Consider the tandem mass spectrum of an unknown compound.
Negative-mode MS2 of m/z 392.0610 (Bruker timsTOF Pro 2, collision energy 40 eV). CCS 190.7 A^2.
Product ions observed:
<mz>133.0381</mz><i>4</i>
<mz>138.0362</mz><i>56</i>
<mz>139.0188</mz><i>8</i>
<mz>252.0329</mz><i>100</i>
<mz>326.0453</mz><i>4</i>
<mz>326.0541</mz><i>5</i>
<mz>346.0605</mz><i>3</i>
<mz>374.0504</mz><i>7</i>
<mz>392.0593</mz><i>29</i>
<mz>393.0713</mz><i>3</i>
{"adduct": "[M-H]-", "formula": "C21H13ClFN3O2", "smiles": "c1(O)nc2ccccc2nc1-c1cc(Cl)ccc1NC(=O)c1ccccc1F"}
